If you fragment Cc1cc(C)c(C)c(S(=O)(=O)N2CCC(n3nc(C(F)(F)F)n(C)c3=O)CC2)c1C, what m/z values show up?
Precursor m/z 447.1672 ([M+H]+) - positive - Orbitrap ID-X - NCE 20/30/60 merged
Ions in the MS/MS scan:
82.0651 (I=21) "C5H8N+"
91.0544 (I=8)
105.0701 (I=26)
133.1014 (I=100) "C10H13+"
151.1116 (I=49)
161.1073 (I=22)
313.0577 (I=16) "C9H12F3N4O3S+"
447.1665 (I=42) "C19H26F3N4O3S+"
